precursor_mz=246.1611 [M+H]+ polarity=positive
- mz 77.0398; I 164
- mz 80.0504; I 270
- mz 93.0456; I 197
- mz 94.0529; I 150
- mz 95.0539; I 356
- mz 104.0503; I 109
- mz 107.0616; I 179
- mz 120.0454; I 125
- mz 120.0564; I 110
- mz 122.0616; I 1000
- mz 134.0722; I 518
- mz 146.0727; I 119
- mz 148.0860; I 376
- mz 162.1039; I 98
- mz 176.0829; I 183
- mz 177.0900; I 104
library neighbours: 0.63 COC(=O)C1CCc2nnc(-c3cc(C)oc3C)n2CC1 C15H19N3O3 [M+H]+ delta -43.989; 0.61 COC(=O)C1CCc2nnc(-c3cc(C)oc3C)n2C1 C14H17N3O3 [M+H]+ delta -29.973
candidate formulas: C12H24NO2P (-2.6 ppm), C14H19N3O (+4.1 ppm), C9H19F4N3 (+9.4 ppm), C11H23N3OS (-9.6 ppm); 6 CHNOPSFCl formulas within 10 ppm
formula: C14H19N3O
smiles: Cc1cc(-c2nnc3n2CC(C)(C)CC3)c(C)o1
name: 3-(2,5-dimethylfuran-3-yl)-6,6-dimethyl-5H,6H,7H,8H-[1,2,4]triazolo[4,3-a]pyridine
instrument: Bruker timsTOF Pro 2
collision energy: 60 eV
ccs: 159.1
